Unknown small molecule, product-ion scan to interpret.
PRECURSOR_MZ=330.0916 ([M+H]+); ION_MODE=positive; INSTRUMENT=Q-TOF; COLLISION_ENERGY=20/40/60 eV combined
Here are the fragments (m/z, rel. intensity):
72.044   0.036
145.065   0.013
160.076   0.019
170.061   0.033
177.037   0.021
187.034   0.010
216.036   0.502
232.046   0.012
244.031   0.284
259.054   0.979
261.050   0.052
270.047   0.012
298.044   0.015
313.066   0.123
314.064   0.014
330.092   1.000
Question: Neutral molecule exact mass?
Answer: 329.0834
Question: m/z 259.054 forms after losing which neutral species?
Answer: C3H5NO
Question: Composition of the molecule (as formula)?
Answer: C16H15N3O3S
Question: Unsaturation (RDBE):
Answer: 11
Question: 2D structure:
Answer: COc1ccc(-c2cc3ncn(CCC(N)=O)c(=O)c3s2)cc1
Question: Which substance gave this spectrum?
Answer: 3-[6-(4-methoxyphenyl)-4-oxo-3H,4H-thieno[3,2-d]pyrimidin-3-yl]propanamide
